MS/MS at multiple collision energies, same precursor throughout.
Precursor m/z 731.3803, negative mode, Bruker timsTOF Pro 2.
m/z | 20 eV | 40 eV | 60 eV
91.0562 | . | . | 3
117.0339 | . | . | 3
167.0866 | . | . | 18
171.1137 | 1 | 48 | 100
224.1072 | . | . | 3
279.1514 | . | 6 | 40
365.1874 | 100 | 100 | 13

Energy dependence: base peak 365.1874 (C22H25N2O3-) at low CE -> 171.1137 (C8H15N2O2-) at high CE.
- Ionized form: [2M-H]-
- Major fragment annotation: 365.1874 C22H25N2O3-; 279.1514 C18H19N2O-; 171.1137 C8H15N2O2-; 167.0866 C13H11-
- Molecular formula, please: C22H26N2O3
- Any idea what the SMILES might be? CC(CC(=O)O)N1CCN(C(=O)C(c2ccccc2)c2ccccc2)CC1
- So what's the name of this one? 3-[4-(2,2-diphenylacetyl)piperazin-1-yl]butanoic acid
